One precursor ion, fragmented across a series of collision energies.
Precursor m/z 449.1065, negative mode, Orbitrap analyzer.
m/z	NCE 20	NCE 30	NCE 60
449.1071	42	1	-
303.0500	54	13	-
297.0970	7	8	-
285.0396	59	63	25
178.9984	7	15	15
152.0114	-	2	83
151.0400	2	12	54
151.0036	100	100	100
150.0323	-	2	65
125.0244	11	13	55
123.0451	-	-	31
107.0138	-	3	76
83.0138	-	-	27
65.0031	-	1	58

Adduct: [M-H]-
Formula: C21H22O11
Np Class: Shikimates and Phenylpropanoids / Flavonoids / Dihydroflavonols
Smiles: CC1OC(OC2C(=O)c3c(O)cc(O)cc3OC2c2ccc(O)c(O)c2)C(O)C(O)C1O
Name: Astilbin
